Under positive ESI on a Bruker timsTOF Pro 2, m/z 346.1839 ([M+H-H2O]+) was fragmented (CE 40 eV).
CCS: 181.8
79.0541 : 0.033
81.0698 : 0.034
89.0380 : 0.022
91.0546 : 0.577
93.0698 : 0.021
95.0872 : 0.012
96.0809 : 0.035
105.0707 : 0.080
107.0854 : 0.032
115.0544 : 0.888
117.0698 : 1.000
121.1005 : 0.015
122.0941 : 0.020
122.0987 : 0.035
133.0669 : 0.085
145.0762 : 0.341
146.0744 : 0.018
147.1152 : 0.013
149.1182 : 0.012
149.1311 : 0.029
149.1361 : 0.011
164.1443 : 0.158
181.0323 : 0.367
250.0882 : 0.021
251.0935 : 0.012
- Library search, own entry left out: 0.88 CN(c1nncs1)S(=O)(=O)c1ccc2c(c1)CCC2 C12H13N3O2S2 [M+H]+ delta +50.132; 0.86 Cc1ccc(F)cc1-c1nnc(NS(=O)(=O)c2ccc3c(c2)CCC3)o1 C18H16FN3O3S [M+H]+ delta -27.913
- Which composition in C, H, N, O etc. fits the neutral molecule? C20H29NO3S
- Are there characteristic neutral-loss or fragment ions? 91.0546 = benzyl/tropylium
- Common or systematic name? 2-[1-(4-cyclopropylbenzenesulfonyl)pyrrolidin-2-yl]-4-methylcyclohexan-1-ol
- Candidate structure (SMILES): CC1CCC(O)C(C2CCCN2S(=O)(=O)c2ccc(C3CC3)cc2)C1
